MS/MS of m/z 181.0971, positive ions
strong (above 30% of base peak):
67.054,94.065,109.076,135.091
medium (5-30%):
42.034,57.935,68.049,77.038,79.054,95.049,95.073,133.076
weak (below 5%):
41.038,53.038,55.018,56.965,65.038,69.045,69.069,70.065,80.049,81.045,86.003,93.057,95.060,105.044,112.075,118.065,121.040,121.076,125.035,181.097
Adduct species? [M+H]+. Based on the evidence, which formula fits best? C9H12N2O2. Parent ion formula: C9H13N2O2+. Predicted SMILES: Cc1nc2c([nH]1)CC(C(=O)O)CC2. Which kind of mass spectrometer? Orbitrap ID-X. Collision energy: 60% (normalized).
